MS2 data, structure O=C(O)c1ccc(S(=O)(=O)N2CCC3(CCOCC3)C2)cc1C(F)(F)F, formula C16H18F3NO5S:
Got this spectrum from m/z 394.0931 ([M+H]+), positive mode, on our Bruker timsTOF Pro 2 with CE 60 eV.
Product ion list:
moz: [77.038, 79.053, 79.056, 113.020, 141.015, 169.012, 171.007, 190.018]
relInt: [266, 147, 152, 200, 1000, 492, 223, 152]
ann: ["C6H5+", "C6H7+", null, null, "C7H3F2O+", null, null, null]
CCS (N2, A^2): 187.0
